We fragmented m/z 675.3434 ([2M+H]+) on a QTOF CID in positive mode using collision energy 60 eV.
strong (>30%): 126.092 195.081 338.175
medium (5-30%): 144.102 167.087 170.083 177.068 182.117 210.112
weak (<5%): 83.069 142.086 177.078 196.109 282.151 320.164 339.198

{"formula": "C21H23NO3", "fragments": "338.175 C21H24NO3+; 210.112 C11H16NO3+; 195.081 C14H11O+; 182.117 C10H16NO2+; 170.083 C8H12NO3+; 167.087 C13H11+; 144.102 C7H14NO2+; 126.092 C7H12NO+", "groups": "carboxylic acid, amide, benzene ring, pyrrolidine", "smiles": "CC1CN(C(=O)C2CC2c2ccc3ccccc3c2)CC1CC(=O)O"}
